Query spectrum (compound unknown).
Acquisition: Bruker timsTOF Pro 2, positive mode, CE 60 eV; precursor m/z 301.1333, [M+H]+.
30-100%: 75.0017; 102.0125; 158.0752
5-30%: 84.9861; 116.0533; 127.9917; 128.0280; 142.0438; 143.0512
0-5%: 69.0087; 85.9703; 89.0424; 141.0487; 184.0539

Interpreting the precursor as [M+H]+ gives M = 301.1333 - 1.0073, i.e. 300.1260 Da.
Accurate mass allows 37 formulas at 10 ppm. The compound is C12H20N4O3S (+1.4 ppm, 5 rings plus double bonds).
Taking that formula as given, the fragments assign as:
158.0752 C6H12N3S+, loss of C6H9NO3
142.0438 C5H8N3S+, loss of C7H13NO3
127.9917 C3H2N3OS+, loss of C9H19NO2
102.0125 C2H4N3S+, loss of C10H17NO3
84.9861 C2HN2S+, loss of C10H20N2O3
The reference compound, CC(C)(C)c1nnc(NC(=O)NC2(CO)CCOC2)s1, has the formula C12H20N4O3S.
